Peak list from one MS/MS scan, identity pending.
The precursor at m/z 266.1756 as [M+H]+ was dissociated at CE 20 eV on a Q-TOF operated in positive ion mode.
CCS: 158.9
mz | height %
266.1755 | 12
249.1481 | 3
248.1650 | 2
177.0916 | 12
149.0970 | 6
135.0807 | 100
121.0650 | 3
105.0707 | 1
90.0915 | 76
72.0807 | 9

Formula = C15H23NO3
Smiles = CCC(CO)NC(=O)CC(C)c1cccc(OC)c1
